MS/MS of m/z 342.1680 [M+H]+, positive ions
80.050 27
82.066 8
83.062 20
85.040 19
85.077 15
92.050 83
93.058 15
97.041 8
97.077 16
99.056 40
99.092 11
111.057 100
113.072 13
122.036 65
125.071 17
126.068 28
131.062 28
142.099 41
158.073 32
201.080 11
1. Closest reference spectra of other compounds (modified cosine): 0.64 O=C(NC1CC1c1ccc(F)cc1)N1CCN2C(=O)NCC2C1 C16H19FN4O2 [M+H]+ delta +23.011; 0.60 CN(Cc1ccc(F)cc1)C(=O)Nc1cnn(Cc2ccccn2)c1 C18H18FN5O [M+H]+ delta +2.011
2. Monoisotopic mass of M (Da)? 341.1600
3. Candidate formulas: C16H19N7O2 (+2.1 ppm), C12H25ClFN5O3 (-6.7 ppm), C9H24FN9S2 (+7.9 ppm), C13H29ClN3O3P (-8.2 ppm), C10H24ClN7O4 (+8.5 ppm); 45 CHNOPSFCl formulas within 10 ppm
4. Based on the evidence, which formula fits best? C16H19N7O2
5. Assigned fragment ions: 122.036 C5H4N3O+; 111.057 C5H7N2O+; 92.050 C6H6N+
6. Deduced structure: C(c1ccncc1)n1ccc(NC(=O)N2CCN3C(=O)NCC3C2)n1
7. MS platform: Bruker timsTOF Pro 2
8. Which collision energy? 60 eV
